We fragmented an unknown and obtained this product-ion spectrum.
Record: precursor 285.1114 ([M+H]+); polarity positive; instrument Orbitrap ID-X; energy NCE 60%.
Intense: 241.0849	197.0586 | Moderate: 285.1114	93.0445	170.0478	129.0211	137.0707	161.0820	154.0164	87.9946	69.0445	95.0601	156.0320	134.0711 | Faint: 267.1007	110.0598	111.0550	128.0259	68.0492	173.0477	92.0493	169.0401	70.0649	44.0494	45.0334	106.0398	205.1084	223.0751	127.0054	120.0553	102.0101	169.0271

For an [M+H]+ ion, the uncharged species has mass 285.1114 - 1.0073 = 284.1041 Da.
Formula: C12H17ClN4O2, +0.4 ppm, RDBE 6 (one of 16 candidates at 5 ppm).
Assigned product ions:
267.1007 C12H16ClN4O+, loss of water (H2O)
241.0849 C10H14ClN4O+, loss of C2H4O
197.0586 C8H10ClN4+, loss of C4H8O2
170.0478 C7H9ClN3+, loss of C5H9NO2
161.0820 C8H9N4+, loss of C4H9ClO2
156.0320 C6H7ClN3+, loss of C6H11NO2
154.0164 C6H5ClN3+, loss of C6H13NO2
134.0711 C7H8N3+, loss of C5H10ClNO2
68.0492 C4H6N+, loss of C8H12ClN3O2
Record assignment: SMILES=Clc1cc(N2CCOCC2)nc(N2CCOCC2)n1; formula=C12H17ClN4O2
